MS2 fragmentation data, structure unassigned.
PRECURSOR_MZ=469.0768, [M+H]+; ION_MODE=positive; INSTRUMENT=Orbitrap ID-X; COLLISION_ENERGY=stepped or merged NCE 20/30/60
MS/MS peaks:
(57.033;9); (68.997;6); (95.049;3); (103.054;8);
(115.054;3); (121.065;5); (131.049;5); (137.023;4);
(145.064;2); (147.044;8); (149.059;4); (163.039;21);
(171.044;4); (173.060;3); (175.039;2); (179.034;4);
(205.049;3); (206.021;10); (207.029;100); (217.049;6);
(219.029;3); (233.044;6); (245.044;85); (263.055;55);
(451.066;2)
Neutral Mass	468.0693
Precursor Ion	C23H17O11+
Fragments	263.055 C13H11O6+, 245.044 C13H9O5+, 207.029 C10H7O5+, 206.021 C10H6O5+, 163.039 C9H7O3+, 147.044 C9H7O2+, 103.054 C8H7+, 57.033 C3H5O+
Formula	C23H16O11
Rdbe	16
Class	1-benzopyrans
Groups	carboxylic acid, alcohol, benzene ring
Name	cromolyn
Smiles	OC(=O)c1cc(=O)c2c(OCC(O)COc3cccc4oc(C(=O)O)cc(=O)c34)cccc2o1
